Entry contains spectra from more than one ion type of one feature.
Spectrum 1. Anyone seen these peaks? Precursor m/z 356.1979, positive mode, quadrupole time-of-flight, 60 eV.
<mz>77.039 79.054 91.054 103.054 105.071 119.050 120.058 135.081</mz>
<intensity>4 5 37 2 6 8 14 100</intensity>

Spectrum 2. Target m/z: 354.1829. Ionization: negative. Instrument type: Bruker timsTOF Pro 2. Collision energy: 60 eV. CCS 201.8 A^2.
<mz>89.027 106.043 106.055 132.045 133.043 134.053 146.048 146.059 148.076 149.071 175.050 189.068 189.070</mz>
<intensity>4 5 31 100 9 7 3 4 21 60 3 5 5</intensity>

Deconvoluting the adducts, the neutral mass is 355.1906 from 356.1979 as [M+H]+; 355.1902 from 354.1829 as [M-H]-.
Formula: C20H25N3O3
Fragments: from the [M-H]- precursor, 189.068 C10H9N2O2-; 149.071 C8H9N2O-; 148.076 C9H10NO-; 132.045 C8H6NO-; 106.055 C6H6N2-
Smiles: COc1ccc(CN(C)CC(=O)Nc2ccc(NC(C)=O)cc2)cc1C
